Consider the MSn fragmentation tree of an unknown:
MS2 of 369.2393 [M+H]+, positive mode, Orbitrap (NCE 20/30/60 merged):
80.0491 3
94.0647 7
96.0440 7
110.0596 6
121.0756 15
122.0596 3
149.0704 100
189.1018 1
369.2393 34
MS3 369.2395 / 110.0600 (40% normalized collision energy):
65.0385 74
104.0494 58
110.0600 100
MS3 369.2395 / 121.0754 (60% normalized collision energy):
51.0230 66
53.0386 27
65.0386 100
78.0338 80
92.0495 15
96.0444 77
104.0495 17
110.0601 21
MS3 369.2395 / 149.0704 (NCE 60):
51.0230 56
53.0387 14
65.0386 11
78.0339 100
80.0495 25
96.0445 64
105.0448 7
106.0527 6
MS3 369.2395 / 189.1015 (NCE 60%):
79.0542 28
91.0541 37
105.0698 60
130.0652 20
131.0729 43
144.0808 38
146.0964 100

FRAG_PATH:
C20H29N6O+, minus C13H20N4O gives C7H9N2+
C20H29N6O+, minus C12H20N4 gives C8H9N2O+
C20H29N6O+, minus C9H16N4 gives C11H13N2O+
formula	C20H28N6O
smiles	Cc1cc(N2CCN(C(=O)c3cccnc3N(C)C)CC2)nc(C(C)C)n1
